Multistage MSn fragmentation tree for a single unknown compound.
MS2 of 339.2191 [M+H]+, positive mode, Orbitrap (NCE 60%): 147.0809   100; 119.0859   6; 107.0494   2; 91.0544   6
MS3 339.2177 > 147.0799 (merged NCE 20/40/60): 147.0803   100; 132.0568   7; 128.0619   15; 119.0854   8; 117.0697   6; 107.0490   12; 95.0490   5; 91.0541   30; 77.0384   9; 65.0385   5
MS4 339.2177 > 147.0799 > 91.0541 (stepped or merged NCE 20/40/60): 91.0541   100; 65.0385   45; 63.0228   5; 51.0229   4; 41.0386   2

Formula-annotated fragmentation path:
C20H27N4O+ -(C10H16N4)-> C10H11O+ -(C3H4O)-> C7H7+
FORMULA	C20H26N4O
SMILES	CN(c1ccncn1)C1CCN(CCc2ccc3c(c2)CCO3)CC1
